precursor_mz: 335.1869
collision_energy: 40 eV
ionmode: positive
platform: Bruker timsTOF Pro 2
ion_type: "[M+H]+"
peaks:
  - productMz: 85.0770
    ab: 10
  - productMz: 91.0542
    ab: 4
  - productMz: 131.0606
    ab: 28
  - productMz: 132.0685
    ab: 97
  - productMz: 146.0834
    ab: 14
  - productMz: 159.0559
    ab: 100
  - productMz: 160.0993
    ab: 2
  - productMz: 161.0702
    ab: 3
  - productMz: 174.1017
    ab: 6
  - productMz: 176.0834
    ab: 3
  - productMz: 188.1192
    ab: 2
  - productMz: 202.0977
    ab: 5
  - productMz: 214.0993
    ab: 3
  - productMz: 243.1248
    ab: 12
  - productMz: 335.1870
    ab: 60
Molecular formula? C20H22N4O. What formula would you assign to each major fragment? 243.1248 C13H15N4O+; 202.0977 C11H12N3O+; 174.1017 C10H12N3+; 159.0559 C9H7N2O+; 146.0834 C9H10N2+; 132.0685 C8H8N2+; 131.0606 C8H7N2+; 85.0770 C4H9N2+. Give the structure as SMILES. n1c(C)[nH]c2ccc(C(=O)N3CCN(Cc4ccccc4)CC3)cc12. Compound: 5-(4-benzylpiperazine-1-carbonyl)-2-methyl-1H-1,3-benzodiazole.
